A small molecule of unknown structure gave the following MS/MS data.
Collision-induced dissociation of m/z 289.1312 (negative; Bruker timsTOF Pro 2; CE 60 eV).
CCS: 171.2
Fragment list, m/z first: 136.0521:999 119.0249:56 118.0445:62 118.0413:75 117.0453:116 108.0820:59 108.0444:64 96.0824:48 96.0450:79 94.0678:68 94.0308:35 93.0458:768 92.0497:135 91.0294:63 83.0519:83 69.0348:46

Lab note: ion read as [M-H]-, so M = 289.1312 + 1.0073 = 290.1385 Da.
Entry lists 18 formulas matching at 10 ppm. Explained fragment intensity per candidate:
C14H18N4O3 +2.0 ppm, 100%
C12H23N2O4P -3.7 ppm, 94%
C8H19N8O2P +5.6 ppm, 100%
Coverage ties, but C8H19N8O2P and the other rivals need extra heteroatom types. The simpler C14H18N4O3 is right (+2.0 ppm; RDBE 8).
Main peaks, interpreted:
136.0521 C6H6N3O-, loss of C8H11NO2
118.0413 C6H4N3-, loss of C8H13NO3
96.0450 C5H6NO-, loss of C9H11N3O2
94.0678 C6H8N-, loss of C8H9N3O3
93.0458 C5H5N2-, loss of C9H12N2O3
92.0497 C6H6N-, loss of C8H11N3O3
83.0519 C5H7O-, loss of C9H10N4O2
Interpreted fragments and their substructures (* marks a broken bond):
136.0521 *Nc1ccc(C(N)=O)nc1
93.0458 *Nc1ccc(*)nc1
Correct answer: NC(=O)c1ccc(NC(=O)N2CCOCC3(CC3)C2)cn1 with formula C14H18N4O3
